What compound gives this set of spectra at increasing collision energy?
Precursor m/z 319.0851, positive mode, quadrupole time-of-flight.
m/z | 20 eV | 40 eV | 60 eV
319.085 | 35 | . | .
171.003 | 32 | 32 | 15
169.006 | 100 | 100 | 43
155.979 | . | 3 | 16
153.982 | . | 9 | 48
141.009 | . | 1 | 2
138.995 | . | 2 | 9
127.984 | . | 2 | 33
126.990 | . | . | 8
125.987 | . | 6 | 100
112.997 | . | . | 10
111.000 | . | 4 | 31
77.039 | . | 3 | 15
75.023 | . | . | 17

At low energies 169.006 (C8H6ClO2+) dominates the spectrum; 125.987 (C6H3ClO+) does so at high energies.
1. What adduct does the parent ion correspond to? [M+H]+
2. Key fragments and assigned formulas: 169.006 C8H6ClO2+; 153.982 C7H3ClO2+; 125.987 C6H3ClO+; 111.000 C6H4Cl+; 77.039 C6H5+; 75.023 C6H3+
3. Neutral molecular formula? C16H15ClN2O3
4. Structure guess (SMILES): COc1cccc(Cl)c1C(=O)N1CC(C)Oc2ncccc21
